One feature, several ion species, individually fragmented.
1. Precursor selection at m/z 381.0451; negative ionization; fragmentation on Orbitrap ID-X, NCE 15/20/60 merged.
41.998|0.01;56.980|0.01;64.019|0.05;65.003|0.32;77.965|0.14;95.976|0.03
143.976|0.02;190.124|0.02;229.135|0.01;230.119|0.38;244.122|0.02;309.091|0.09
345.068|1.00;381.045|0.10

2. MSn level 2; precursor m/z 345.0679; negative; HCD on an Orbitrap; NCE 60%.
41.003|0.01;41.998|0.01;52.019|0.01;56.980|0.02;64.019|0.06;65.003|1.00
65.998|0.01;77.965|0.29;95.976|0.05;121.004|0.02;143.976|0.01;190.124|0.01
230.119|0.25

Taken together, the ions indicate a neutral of 346.0757 from 381.0451 as [M+Cl]-; 346.0752 from 345.0679 as [M-H]-.
{"formula": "C14H19ClN2O4S", "fragments": "from the [M+Cl]- precursor, 345.068 C14H18ClN2O4S-, 309.091 C14H17N2O4S-, 230.119 C14H16NO2-, 77.965 NO2S-, 65.003 C4HO-", "smiles": "CC(NC(=O)c1cc(S(N)(=O)=O)c(Cl)o1)C1CC2CCC1C2", "name": "N-(1-{bicyclo[2.2.1]heptan-2-yl}ethyl)-5-chloro-4-sulfamoylfuran-2-carboxamide"}
